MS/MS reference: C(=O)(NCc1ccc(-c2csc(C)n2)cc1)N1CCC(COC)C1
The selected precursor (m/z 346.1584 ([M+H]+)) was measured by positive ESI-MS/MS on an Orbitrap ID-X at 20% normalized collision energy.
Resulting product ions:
m/z 116.1068 <100>(C6H14NO+)  188.0529 <52>(C11H10NS+)  176.0529 <23>(C10H10NS+)  142.0862 <13>(C7H12NO2+)  346.1583 <10>(C18H24N3O2S+)  84.0806 <6>(C5H10N+)
